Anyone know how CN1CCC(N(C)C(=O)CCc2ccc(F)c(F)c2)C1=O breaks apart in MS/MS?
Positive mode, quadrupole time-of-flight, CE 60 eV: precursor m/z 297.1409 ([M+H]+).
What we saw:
**High (>30%)** 127.0359; 101.0391; 70.0655; 141.0515
**Mid (5-30%)** 121.0450; 111.0916; 115.0364; 75.0235; 91.0546; 107.0283; 139.0364; 95.0296
